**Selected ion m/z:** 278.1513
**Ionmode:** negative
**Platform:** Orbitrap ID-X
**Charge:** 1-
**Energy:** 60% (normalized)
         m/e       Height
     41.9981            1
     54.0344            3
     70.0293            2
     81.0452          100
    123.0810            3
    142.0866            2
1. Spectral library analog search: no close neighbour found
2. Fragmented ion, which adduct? [M-H]-
3. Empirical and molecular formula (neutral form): C14H21N3O3
4. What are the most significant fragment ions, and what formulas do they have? 81.0452 C4H5N2-, 54.0344 C3H4N-
5. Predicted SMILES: N1(C(=O)CCn2cc(C)cn2)CCC(CC(=O)O)CC1
